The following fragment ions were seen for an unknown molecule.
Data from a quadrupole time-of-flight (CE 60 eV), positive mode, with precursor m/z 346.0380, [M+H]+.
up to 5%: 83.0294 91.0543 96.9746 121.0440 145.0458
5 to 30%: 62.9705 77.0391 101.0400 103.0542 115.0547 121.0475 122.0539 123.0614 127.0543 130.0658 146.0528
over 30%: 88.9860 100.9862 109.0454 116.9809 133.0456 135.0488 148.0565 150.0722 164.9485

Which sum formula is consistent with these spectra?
C14H13F2NO3S2
Molecular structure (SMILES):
O=S(=O)(c1sccc1F)N1CCOCC1c1cccc(F)c1
